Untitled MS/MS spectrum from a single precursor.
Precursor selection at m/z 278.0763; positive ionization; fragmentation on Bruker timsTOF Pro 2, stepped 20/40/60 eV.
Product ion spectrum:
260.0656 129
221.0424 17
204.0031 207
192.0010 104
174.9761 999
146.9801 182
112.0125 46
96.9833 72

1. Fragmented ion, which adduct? [M+H]+
2. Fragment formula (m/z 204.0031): C8H5ClF2NO+
3. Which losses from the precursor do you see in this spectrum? H2O (water) to 260.0656
4. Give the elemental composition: C12H14ClF2NO2
5. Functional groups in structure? amide, alcohol, benzene ring, aryl fluoride, aryl chloride
6. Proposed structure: OC(CC)CCNC(=O)c1cc(F)c(Cl)cc1F
